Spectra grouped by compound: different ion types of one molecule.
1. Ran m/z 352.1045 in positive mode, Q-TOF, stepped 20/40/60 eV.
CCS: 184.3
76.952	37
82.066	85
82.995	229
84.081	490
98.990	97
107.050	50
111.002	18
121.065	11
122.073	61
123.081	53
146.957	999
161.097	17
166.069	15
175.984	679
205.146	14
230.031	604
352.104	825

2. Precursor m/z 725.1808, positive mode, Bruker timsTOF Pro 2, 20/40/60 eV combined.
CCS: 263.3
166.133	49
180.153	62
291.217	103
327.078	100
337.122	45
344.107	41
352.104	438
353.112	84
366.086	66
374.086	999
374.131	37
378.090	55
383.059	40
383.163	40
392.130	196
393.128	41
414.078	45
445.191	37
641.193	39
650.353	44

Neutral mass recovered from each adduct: 351.0972 from 352.1045 as [M+H]+; 351.0958 from 725.1808 as [2M+Na]+.
{"formula": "C17H21NO3S2", "fragments": "from the [2M+Na]+ precursor, 374.086 C17H21NNaO3S2+", "smiles": "Cc1ccc(OC2CCN(S(=O)(=O)c3ccsc3)CC2)cc1C"}
